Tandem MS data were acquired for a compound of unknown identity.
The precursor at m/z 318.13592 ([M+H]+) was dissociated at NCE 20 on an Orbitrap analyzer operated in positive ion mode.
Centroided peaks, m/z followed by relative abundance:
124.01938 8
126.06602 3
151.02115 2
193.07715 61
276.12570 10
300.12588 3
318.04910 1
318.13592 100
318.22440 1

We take [M+H]+, so the intact neutral weighs 318.13592 - 1.0073 = 317.1286 Da.
Of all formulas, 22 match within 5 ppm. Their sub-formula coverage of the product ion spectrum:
C15H16FN5O2 -0.5 ppm, 98%
C14H23NO5S -3.3 ppm, 96%
C12H17F2N5O3 -4.1 ppm, 98%
Product-ion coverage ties C15H16FN5O2 with C12H17F2N5O3; formula assigned as C15H16FN5O2 (-0.5 ppm, RDBE 10).
Sub-formulas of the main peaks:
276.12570 C13H15FN5O+, loss of ketene (C2H2O)
193.07715 C10H10FN2O+, loss of C5H7N3O
126.06602 C5H8N3O+, loss of C10H9FN2O
124.01938 C6H3FNO+, loss of C9H14N4O
Assigned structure CC(=O)Nc1cnn(C2CCN(C(=O)c3ccncc3F)C2)c1; molecular formula C15H16FN5O2.
